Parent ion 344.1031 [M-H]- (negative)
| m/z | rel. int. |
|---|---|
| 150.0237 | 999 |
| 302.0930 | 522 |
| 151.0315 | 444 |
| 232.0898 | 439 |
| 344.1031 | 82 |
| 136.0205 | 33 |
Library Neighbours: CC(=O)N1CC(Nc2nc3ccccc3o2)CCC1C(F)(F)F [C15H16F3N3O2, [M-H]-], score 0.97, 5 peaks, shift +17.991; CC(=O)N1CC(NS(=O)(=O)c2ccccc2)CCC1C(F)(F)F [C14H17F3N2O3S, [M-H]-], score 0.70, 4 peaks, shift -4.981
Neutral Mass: 345.1100
Candidate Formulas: C11H21ClFN3O6 (+0.2 ppm), C15H15F4N3O2 (+1.0 ppm), C11H23NO9S (+3.0 ppm), C14H21FN3O2PS (+8.0 ppm), C11H22Cl2FN5O2 (-8.9 ppm); 76 CHNOPSFCl formulas within 10 ppm
Formula: C15H15F4N3O2
Smiles: CC(=O)N1CC(Nc2nc3cc(F)ccc3o2)CCC1C(F)(F)F
Instrument: Bruker timsTOF Pro 2
Collision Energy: 40 eV
Ccs: 171.1
